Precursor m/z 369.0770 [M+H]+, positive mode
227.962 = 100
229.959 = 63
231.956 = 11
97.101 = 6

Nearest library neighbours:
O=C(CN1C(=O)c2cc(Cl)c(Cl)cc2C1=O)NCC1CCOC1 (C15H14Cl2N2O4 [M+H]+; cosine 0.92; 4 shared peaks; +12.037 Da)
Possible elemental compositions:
C17H18Cl2N2O3 (+0.7 ppm), C10H18Cl2N8OS (-1.1 ppm), C15H13F5O5 (+3.8 ppm), C12H17F5O5S (-5.3 ppm); 170 CHNOPSFCl formulas within 10 ppm
Which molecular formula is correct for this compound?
C17H18Cl2N2O3
Output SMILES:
CC1CCC(NC(=O)CN2C(=O)c3cc(Cl)c(Cl)cc3C2=O)CC1
Instrument:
Bruker timsTOF Pro 2
Energy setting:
40 eV
CCS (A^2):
189.3
